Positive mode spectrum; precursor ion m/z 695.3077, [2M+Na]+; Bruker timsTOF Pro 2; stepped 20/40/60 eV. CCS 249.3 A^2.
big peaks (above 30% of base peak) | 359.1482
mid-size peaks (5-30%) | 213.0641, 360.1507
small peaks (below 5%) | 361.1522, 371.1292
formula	C19H20N4O2
fragments	359.1482 C19H20N4NaO2+, 213.0641 C10H10N2NaO2+
smiles	c1ccc(CCNC(=O)N(C)Cc2cccc(C#N)c2)cc1C(N)=O
